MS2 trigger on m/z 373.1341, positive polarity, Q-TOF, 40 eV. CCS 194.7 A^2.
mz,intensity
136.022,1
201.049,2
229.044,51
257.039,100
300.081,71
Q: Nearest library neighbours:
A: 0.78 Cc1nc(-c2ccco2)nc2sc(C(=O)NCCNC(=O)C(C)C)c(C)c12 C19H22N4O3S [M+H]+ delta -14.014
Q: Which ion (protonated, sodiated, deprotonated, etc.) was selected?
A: [M+H]+
Q: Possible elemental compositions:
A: C14H28O7S2 (-2.2 ppm), C18H20N4O3S (+3.3 ppm), C15H18F2N4O5 (+6.2 ppm), C17H25Cl2F3O (+9.1 ppm), C18H17FN4O4 (+9.2 ppm); 112 CHNOPSFCl formulas within 10 ppm
Q: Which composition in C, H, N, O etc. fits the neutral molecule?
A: C18H20N4O3S
Q: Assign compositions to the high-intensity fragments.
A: 300.081 C15H14N3O2S+, 257.039 C13H9N2O2S+, 229.044 C12H9N2OS+
Q: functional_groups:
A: amide; furan; thiophene; pyrimidine
Q: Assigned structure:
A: Cc1nc(-c2ccco2)nc2sc(C(=O)NC(C)C(=O)N(C)C)c(C)c12
